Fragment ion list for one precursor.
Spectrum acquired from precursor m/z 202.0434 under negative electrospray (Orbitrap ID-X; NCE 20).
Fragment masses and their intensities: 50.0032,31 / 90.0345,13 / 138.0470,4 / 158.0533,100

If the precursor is [M-H]-, then M = 202.0434 + 1.0073 = 203.0507 Da.
Got 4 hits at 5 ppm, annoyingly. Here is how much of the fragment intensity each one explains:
C7H7F2N3O2 +0.2 ppm, 100%
C8H11FNO2P -2.3 ppm, 97%
C12H10ClN +2.5 ppm, 33%
C9H11ClFNO -3.2 ppm, 30%
Rather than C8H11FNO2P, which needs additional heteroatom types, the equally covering C7H7F2N3O2 is selected (+0.2 ppm, RDBE 5).
Working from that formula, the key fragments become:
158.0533 C6H6F2N3-, loss of carbon dioxide (CO2)
138.0470 C6H5FN3-, loss of CHFO2
Bond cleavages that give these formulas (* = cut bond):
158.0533 *c1nnn(C2CC2)c1C(F)F
The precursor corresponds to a C7H7F2N3O2 species with structure O=C(O)c1nnn(C2CC2)c1C(F)F.
